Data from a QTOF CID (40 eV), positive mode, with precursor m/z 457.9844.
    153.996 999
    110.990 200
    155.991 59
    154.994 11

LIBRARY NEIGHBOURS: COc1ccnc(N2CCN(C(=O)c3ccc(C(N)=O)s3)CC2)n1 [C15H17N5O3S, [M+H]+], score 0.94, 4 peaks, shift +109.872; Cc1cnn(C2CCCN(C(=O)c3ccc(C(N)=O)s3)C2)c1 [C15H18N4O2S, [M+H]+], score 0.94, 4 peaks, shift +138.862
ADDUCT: [M+H]+
FORMULA: C16H16BrN3O4S2
FRAGMENTS: 153.996 C6H4NO2S+, 110.990 C5H3OS+
SMILES: NC(=O)c1ccc(C(=O)N2CCN(S(=O)(=O)c3cccc(Br)c3)CC2)s1
